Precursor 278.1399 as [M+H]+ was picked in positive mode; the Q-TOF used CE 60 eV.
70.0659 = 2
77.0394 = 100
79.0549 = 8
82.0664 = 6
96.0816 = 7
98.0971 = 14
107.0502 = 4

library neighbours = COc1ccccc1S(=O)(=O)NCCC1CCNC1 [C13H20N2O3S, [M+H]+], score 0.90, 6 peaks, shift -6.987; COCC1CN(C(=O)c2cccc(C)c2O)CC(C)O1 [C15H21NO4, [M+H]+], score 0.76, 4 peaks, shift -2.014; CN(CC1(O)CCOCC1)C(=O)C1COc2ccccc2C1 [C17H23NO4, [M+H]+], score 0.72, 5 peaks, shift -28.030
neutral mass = 277.1314
formula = C15H19NO4
smiles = CC1CCCN(C(=O)COc2ccccc2)C1C(=O)O
